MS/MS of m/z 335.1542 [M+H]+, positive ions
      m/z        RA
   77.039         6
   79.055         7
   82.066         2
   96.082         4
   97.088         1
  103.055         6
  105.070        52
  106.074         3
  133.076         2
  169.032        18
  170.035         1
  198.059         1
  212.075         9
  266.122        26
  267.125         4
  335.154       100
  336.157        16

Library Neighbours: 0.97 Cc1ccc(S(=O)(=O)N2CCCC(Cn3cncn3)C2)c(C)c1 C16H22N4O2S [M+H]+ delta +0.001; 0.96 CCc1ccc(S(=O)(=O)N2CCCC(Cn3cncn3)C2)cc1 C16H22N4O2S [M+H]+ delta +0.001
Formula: C16H22N4O2S
Fragments: 266.122 C14H20NO2S+; 212.075 C10H14NO2S+; 169.032 C8H9O2S+; 105.070 C8H9+; 103.055 C8H7+; 96.082 C6H10N+; 79.055 C6H7+; 77.039 C6H5+
Diagnostic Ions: 77.039 = phenyl
Smiles: Cc1ccc(S(=O)(=O)N2CCCC(Cn3cncn3)C2)cc1C
Instrument: Bruker timsTOF Pro 2
Collision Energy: 20/40/60 eV combined
Ccs: 178.6
